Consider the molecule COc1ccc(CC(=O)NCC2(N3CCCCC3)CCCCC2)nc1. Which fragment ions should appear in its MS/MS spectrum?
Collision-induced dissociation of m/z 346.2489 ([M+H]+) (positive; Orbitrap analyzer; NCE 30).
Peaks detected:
strong (>30%): 86.0963 [C5H12N+] 150.0549 [C8H8NO2+] 261.1598 [C15H21N2O2+]
medium (5-30%): 95.0854 [C7H11+] 112.1120 [C7H14N+] 167.0816 [C8H11N2O2+] 301.1551 346.2488 [C20H32N3O2+]
weak (<5%): 122.0601 [C7H8NO+] 179.0815 [C9H11N2O2+] 188.0821 [C10H10N3O+]
